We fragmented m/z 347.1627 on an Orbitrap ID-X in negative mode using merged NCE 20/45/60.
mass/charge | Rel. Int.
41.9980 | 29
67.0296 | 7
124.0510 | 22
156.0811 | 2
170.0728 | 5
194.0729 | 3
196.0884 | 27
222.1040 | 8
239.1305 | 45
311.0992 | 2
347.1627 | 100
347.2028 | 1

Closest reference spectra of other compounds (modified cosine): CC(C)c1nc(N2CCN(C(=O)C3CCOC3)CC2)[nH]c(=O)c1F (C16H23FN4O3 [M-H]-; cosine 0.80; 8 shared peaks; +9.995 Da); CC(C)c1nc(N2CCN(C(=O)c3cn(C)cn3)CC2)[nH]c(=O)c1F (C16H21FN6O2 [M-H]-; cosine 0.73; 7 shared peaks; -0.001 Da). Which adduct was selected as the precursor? [M-H]-. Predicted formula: C16H21FN6O2. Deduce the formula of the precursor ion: C16H20FN6O2-. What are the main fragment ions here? 124.0510 C5H6N3O-; 67.0296 C3H3N2-; 41.9980 CNO-. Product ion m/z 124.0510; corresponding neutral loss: C11H14FN3O. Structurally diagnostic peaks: 41.9980 = cyanate. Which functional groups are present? amide, piperazine, pyrazole, pyrimidine, aryl fluoride. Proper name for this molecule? 5-fluoro-6-(propan-2-yl)-2-{4-[2-(1H-pyrazol-1-yl)acetyl]piperazin-1-yl}-3,4-dihydropyrimidin-4-one. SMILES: CC(C)c1nc(N2CCN(C(=O)Cn3cccn3)CC2)[nH]c(=O)c1F.
